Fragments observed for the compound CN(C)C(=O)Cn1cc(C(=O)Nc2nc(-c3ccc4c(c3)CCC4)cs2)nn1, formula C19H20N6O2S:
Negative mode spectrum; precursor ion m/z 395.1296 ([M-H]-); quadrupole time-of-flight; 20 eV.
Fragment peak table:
[151.051 53 | 214.057 20 | 215.065 100 | 239.065 15 | 339.129 13 | 367.123 17 | 395.130 10]
Collision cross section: 221.9
